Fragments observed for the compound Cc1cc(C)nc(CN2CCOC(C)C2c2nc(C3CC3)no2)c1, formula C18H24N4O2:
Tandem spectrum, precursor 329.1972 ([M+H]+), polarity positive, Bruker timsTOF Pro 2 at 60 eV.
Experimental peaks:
above 30% of base peak: 121.0896, 99.0687
5-30%: 84.0454, 120.0818, 98.0610
below 5%: 106.0661, 148.1134, 148.0767, 79.0548, 77.0396, 112.0765, 93.0707
CCS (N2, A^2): 175.5
